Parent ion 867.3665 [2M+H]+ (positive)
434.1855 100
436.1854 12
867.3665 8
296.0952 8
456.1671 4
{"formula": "C20H27N5O4S", "precursor_ion": "C40H55N10O8S2+", "fragments": "434.1855 C20H28N5O4S+; 296.0952 C14H18NO4S+", "smiles": "COc1ccc(S(=O)(=O)N2CCCCCC2)cc1C(=O)NCc1nnc2n1CCC2", "instrument": "Bruker timsTOF Pro 2", "collision_energy": "stepped 20/40/60 eV", "ccs": "283.1"}
